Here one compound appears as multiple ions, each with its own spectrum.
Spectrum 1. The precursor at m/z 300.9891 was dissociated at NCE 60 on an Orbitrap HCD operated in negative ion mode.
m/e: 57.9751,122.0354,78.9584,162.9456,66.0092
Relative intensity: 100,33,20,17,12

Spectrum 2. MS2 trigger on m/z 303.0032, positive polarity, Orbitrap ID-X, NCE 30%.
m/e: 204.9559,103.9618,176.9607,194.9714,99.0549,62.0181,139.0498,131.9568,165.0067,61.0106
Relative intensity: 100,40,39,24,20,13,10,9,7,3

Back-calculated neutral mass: 301.9964 from 300.9891 as [M-H]-, 301.9959 from 303.0032 as [M+H]+.
Q: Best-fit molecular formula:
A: C9H10N4O2S3
Q: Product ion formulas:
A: from the [M-H]- precursor, 162.9456 C3H3N2S3-, 57.9751 CNS-
Q: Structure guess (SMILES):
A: CSc1nsc(SCC(=O)Nc2cc(C)on2)n1
